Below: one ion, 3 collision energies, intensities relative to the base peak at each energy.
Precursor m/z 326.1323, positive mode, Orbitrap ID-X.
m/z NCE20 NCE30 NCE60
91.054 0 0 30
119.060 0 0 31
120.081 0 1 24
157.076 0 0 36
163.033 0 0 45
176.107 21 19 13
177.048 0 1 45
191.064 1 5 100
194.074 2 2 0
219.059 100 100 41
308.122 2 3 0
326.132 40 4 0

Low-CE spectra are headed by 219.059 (C11H11N2OS+); high-CE spectra are headed by 191.064 (C10H11N2S+).
{"adduct": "[M+H]+", "formula": "C18H19N3OS", "smiles": "CCn1c(SCC(=O)Nc2ccc(C)cc2)nc2ccccc21"}
